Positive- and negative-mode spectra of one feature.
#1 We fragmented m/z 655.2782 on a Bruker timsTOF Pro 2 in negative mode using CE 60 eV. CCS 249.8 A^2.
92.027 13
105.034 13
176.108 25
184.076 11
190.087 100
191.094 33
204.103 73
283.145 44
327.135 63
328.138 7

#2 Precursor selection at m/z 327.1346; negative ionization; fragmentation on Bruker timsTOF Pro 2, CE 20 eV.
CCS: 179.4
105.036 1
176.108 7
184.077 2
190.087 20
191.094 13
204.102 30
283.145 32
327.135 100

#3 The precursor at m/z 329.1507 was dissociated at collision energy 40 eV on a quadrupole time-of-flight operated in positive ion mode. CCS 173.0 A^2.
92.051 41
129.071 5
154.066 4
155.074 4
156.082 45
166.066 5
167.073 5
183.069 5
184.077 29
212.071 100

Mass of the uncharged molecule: 328.1427 from 655.2782 as [2M-H]-; 328.1419 from 327.1346 as [M-H]-; 328.1434 from 329.1507 as [M+H]+.
Assigned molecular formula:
C18H20N2O4
Note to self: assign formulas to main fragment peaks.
from the [2M-H]- precursor, 327.135 C18H19N2O4-; 283.145 C17H19N2O2-; 204.103 C12H14NO2-; 190.087 C11H12NO2-; 176.108 C11H14NO-
Propose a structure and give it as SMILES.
CC(C)C(NC(=O)c1cccc(OCc2cccnc2)c1)C(=O)O
